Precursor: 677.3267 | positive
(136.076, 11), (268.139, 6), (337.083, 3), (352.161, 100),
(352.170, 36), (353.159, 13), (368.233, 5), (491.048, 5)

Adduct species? [2M+Na]+. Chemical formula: C17H21N5O2. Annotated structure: Cc1ccc(-n2nnc(CC(=O)N3CCC(C(N)=O)C3)c2C)cc1. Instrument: Bruker timsTOF Pro 2. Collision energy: 40 eV. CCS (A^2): 266.2.
